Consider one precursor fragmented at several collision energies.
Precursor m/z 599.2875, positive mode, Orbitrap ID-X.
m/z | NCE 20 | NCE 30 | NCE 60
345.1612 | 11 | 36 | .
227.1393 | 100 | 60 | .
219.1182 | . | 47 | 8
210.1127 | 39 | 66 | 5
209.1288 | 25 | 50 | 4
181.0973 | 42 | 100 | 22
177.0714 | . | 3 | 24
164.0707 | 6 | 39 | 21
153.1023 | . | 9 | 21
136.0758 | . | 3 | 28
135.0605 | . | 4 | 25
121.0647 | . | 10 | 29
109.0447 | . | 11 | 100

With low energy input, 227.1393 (C11H19N2O3+) is the prominent product ion; with high energy input, 109.0447 (C7H6F+) is.
Adduct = [M+H]+
Fragments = 345.1612 C19H22FN2O3+, 227.1393 C11H19N2O3+, 219.1182 C14H16FO+, 210.1127 C11H16NO3+, 209.1288 C11H17N2O2+, 181.0973 C9H13N2O2+, 177.0714 C11H10FO+, 164.0707 C9H10NO2+
Formula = C31H39FN4O7
Class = Organic acids and derivatives > Carboxylic acids and derivatives > Carboxylic acid derivatives
Smiles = CCOC(=O)C=CC(CC1CCNC1=O)NC(=O)C(CC(=O)C(NC(=O)c1cc(C)on1)C(C)C)Cc1ccc(F)cc1
Name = Rupintrivir
